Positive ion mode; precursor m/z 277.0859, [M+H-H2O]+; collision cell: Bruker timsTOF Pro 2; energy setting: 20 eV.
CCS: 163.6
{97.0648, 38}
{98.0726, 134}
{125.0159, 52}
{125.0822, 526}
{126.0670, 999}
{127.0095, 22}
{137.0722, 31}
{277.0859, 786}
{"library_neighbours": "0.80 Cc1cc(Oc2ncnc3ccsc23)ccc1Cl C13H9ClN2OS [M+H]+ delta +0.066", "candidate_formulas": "C8H12F2N6O4 (+1.3 ppm), C11H20ClN2O3P (-2.8 ppm), C13H15ClN4O2 (+2.8 ppm), C10H18F4O3S (-7.1 ppm), C12H16F2O6 (-7.8 ppm); 47 CHNOPSFCl formulas within 10 ppm", "formula": "C13H15ClN4O2", "fragments": "126.0670 C5H8N3O+; 125.0822 C5H9N4+; 125.0159 C7H6Cl+; 98.0726 C4H8N3+", "smiles": "Cc1nc(C(CO)NC(=O)Cc2ccc(Cl)cc2)n[nH]1"}
